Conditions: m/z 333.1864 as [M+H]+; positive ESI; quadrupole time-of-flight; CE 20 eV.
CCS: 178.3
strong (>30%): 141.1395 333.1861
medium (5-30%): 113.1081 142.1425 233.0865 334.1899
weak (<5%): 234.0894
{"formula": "C16H24N6S", "smiles": "CN1CCN(CCCSc2nnc(-c3ccccn3)n2C)CC1", "name": "1-methyl-4-(3-{[4-methyl-5-(pyridin-2-yl)-4H-1,2,4-triazol-3-yl]sulfanyl}propyl)piperazine"}
